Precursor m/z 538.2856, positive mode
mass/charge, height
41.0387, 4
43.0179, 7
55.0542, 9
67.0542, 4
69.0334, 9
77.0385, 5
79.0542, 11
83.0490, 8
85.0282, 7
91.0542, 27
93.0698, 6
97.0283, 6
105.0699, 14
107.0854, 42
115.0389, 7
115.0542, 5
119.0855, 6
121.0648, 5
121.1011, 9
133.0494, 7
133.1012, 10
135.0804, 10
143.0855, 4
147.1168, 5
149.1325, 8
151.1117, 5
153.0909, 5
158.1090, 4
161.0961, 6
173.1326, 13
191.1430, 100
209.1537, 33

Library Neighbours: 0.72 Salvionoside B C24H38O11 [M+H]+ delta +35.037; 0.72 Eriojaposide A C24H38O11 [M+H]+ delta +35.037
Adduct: [M+NH4]+
Candidate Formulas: C24H40O12 (-0.4 ppm), C25H36N4O8 (-3.0 ppm), C31H34F2N2O3 (-3.8 ppm), C26H34F2N4O5 (+3.9 ppm); 140 CHNOPSFCl formulas within 5 ppm
Formula: C24H40O12
Class: Fatty Acyls / Fatty acyl glycosides
Np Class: Terpenoids / Apocarotenoids / Megastigmanes
Smiles: CC(C=CC1(O)C(C)CC(=O)CC1(C)C)OC1OC(COC2OCC(O)C(O)C2O)C(O)C(O)C1O
Reported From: Alangium platanifolium
Instrument: Orbitrap ID-X, MSn scans merged into one pseudo-MS2
Collision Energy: stepped or merged NCE 15/20/40/60
